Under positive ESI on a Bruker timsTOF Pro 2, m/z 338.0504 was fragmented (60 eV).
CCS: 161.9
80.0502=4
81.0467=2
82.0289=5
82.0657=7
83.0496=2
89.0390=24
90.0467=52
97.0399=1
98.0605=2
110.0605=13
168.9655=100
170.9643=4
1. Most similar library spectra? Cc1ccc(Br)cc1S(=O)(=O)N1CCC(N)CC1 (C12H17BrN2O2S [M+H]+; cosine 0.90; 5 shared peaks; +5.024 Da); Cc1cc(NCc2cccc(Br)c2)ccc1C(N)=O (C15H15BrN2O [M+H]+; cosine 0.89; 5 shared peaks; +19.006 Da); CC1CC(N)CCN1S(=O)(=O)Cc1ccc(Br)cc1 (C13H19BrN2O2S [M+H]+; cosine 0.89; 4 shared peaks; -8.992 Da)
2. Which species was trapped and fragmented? [M+H]+
3. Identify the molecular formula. C14H16BrN3O2
4. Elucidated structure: CCc1cc(CNC(=O)NCc2cccc(Br)c2)on1
